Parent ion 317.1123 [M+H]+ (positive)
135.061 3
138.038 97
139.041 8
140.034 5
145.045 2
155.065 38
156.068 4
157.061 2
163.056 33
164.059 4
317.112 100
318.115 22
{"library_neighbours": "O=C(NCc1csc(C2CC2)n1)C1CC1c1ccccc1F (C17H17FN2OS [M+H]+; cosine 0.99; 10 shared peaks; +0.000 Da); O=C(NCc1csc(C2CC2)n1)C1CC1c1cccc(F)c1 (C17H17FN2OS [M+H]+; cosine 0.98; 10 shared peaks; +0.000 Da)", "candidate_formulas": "C12H20F3O4P (-0.3 ppm), C17H17FN2OS (+1.5 ppm), C14H18F2N2O2S (-2.2 ppm), C13H26Cl2O2S (+6.2 ppm), C9H16ClF3N6O (+7.6 ppm); 61 CHNOPSFCl formulas within 10 ppm", "formula": "C17H17FN2OS", "smiles": "O=C(NCc1csc(C2CC2)n1)C1CC1c1ccc(F)cc1", "instrument": "Bruker timsTOF Pro 2", "collision_energy": "20 eV", "ccs": "179.4"}
